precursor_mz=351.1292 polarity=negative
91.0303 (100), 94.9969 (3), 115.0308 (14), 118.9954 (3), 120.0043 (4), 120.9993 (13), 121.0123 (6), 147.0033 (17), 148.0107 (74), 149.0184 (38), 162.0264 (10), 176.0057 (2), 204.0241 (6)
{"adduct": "[M-H]-", "formula": "C19H20N4OS", "fragments": "149.0184 C7H5N2S-; 148.0107 C7H4N2S-; 147.0033 C7H3N2S-; 120.9993 C6H3NS-; 115.0308 C7H3N2-", "rdbe": "12", "groups": "amide; pyridine; thiophene; pyrazole", "smiles": "O=C(c1ccc(-c2cc[nH]n2)s1)N1CCCCCC1c1ccncc1", "instrument": "Bruker timsTOF Pro 2", "collision_energy": "60 eV", "ccs": "192.3"}
